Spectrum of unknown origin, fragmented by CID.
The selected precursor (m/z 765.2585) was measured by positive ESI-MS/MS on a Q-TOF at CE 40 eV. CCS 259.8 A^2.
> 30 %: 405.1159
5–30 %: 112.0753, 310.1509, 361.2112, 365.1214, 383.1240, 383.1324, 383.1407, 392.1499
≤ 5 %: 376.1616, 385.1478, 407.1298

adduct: [2M+H]+
precursor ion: C34H35F6N8O6+
fragments: 383.1324 C17H18F3N4O3+; 365.1214 C17H16F3N4O2+; 112.0753 C6H10NO+
formula: C17H17F3N4O3
rdbe: 10
smiles: O=C(Nc1cnn(-c2ccccc2)c1C(F)(F)F)NC1CCC(C(=O)O)C1
name: rac-(1R,3S)-3-({[1-phenyl-5-(trifluoromethyl)-1H-pyrazol-4-yl]carbamoyl}amino)cyclopentane-1-carboxylic acid
